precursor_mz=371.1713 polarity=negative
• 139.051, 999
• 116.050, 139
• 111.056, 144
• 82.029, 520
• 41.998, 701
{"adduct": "[M-H]-", "formula": "C19H24N4O4", "smiles": "c1cccc(C(=O)NC(C(=O)NCc2cc(=O)n(C)c(=O)n2C)C(C)C)c1", "instrument": "Orbitrap ID-X", "collision_energy": "NCE 60%"}
